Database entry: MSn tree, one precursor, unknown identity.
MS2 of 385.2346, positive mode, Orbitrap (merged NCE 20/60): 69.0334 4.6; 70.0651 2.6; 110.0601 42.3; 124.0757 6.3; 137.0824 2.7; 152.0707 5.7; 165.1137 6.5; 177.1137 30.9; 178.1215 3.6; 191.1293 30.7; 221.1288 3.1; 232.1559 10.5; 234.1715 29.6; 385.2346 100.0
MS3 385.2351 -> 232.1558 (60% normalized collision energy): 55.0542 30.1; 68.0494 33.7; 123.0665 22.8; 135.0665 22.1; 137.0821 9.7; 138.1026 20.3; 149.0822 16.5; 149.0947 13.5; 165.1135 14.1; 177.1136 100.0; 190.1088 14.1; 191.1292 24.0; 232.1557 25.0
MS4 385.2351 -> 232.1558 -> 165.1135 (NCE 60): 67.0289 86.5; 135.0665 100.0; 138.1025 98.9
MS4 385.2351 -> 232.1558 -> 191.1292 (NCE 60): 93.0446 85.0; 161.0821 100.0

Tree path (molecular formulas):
C20H29N6O2+ -(C8H11NO2)-> C12H18N5+ -(C4H5N)-> C8H13N4+
C20H29N6O2+ -(C8H11NO2)-> C12H18N5+ -(C2H3N)-> C10H15N4+
Adduct: [M+H]+
Formula: C20H28N6O2
Smiles: C(CC(=O)N1CCN(C2=CC3=NC(CC)CN3C=N2)CC1)c1c(C)noc1C
Name: 3-(3,5-DIMETHYL-1,2-OXAZOL-4-YL)-1-(4-{2-ETHYL-2H,3H-IMIDAZO[1,2-C]PYRIMIDIN-7-YL}PIPERAZIN-1-YL)PROPAN-1-ONE
